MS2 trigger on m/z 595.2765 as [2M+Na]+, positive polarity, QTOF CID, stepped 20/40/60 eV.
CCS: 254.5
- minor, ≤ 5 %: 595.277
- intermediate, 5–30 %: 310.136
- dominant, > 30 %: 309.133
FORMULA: C15H18N4O2
